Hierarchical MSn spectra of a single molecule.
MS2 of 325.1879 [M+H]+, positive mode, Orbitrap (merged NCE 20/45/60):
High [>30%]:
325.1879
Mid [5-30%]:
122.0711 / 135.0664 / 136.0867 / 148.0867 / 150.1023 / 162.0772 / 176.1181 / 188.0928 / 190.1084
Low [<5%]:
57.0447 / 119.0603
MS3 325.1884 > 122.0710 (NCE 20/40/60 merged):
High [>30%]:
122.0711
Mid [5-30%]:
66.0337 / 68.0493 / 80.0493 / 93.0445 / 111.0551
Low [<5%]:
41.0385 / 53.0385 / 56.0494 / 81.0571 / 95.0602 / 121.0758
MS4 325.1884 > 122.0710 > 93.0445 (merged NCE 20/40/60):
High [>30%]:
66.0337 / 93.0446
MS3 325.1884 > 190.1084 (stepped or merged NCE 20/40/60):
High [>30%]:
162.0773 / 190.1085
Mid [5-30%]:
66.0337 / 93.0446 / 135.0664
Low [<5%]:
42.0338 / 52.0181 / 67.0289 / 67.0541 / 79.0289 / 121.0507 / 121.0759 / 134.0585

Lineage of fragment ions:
C16H21N8+ -(C10H13N5)-> C6H8N3+ -(CH3N)-> C5H5N2+
C16H21N8+ -(C7H9N3)-> C9H12N5+
1. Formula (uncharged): C16H20N8
2. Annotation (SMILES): Cc1ccnc(N2CCCN(c3ccc4nnc(C)n4n3)CC2)n1
